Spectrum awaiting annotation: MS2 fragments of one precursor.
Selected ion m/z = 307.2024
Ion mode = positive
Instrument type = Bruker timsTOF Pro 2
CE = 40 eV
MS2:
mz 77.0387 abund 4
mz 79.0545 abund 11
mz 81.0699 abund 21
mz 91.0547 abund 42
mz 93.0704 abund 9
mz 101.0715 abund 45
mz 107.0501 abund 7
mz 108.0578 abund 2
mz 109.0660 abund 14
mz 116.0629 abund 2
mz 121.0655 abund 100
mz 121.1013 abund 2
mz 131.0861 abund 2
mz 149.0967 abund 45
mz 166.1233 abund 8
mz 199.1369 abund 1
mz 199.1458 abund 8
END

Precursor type [M+H]+; M(neutral) = 307.2024 - 1.0073 = 306.1951 Da.
Candidate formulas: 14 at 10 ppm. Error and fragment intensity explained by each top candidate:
C10H26N8OS +0.3 ppm, 37%
C17H26N2O3 +2.6 ppm, 100%
C15H23FN6 -5.6 ppm, 45%
C11H27N6O2P +5.9 ppm, 38%
C10H23FN8O2 +7.6 ppm, 38%
m/z 121.0655 is explained by C17H26N2O3 as C8H9O+; no subformula of C15H23FN6 matches it.
Since C17H26N2O3 explains more fragment intensity than any rival, it was chosen (+2.6 ppm, RDBE 6).
Going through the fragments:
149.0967 C10H13O+, loss of C7H14N2O2
121.0655 C8H9O+, loss of C9H18N2O2
109.0660 C7H9O+, loss of C10H18N2O2
101.0715 C4H9N2O+, loss of C13H18O2
91.0547 C7H7+, loss of C10H20N2O3
81.0699 C6H9+, loss of C11H18N2O3
79.0545 C6H7+, loss of C11H20N2O3
Identity: 1-(4-hydroxycyclohexyl)-3-[1-(3-methylphenoxy)propan-2-yl]urea, C17H26N2O3, structure Cc1cccc(OCC(C)NC(=O)NC2CCC(O)CC2)c1.
